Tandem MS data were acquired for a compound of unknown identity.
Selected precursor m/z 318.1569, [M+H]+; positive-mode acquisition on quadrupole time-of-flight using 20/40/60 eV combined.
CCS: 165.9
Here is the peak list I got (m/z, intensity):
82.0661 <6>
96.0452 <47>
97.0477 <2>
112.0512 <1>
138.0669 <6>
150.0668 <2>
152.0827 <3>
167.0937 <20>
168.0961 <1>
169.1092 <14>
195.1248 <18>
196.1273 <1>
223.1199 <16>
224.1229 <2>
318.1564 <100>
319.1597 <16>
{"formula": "C15H19N5O3", "groups": "amide, pyridine, piperidine", "name": "5-{1-[2-(pyridin-3-yloxy)propanoyl]piperidin-4-yl}-2,3-dihydro-1H-1,2,4-triazol-3-one", "smiles": "CC(Oc1cccnc1)C(=O)N1CCC(c2nc(=O)[nH][nH]2)CC1"}
